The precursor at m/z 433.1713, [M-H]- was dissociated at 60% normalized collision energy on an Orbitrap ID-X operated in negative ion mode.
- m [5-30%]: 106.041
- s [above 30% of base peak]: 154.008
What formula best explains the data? C21H27FN4O3S
Can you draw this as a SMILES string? CC(C)S(=O)(=O)c1ccc(CC(=O)NCC2CCN(c3ncc(F)cn3)CC2)cc1
